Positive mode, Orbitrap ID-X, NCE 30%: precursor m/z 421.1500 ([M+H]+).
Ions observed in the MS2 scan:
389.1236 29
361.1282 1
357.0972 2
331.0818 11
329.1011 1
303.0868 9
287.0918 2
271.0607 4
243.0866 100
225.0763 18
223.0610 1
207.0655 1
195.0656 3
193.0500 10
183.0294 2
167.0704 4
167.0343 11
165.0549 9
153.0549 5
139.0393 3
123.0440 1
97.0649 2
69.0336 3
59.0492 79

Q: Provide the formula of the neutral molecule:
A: C21H24O9
Q: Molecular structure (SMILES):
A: c1(OC)c(CC(C)OC)occ(C(=O)c2c(OC)cc(OC)cc2C(=O)OC)c1=O
